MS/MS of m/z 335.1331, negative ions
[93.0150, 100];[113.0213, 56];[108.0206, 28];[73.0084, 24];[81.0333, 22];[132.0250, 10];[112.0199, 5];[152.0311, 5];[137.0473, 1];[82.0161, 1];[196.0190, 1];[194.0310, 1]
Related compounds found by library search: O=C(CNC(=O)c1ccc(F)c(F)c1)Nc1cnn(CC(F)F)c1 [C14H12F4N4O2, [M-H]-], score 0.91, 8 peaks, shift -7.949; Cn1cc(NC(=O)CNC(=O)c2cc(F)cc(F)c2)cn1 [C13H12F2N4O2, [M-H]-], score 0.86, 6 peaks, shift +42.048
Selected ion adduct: [M-H]-
Best-fit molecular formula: C16H18F2N4O2
Structural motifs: amide, benzene ring, pyrazole, aryl fluoride
Q: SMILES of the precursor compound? CC(C)(C)n1cc(NC(=O)CNC(=O)c2cc(F)cc(F)c2)cn1
Instrument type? Bruker timsTOF Pro 2
Which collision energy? 60 eV
Collision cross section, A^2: 186.3
